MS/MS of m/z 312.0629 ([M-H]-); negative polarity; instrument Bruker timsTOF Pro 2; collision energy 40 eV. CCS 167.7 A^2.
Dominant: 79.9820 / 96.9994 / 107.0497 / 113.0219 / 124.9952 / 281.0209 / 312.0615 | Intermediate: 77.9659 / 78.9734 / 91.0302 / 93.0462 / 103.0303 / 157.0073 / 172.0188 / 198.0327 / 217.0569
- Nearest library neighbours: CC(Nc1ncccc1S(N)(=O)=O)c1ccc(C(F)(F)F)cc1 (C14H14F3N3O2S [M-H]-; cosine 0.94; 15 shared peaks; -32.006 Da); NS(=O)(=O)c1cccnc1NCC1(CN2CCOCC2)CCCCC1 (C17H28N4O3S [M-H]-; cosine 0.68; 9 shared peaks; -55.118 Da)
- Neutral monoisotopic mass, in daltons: 313.0697
- Elemental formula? C13H13F2N3O2S
- Annotate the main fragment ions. 113.0219 C6H3F2-, 96.9994 C4H3NS-, 79.9820 H2NO2S-
- Can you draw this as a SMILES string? CC(Nc1ncccc1S(N)(=O)=O)c1ccc(F)c(F)c1
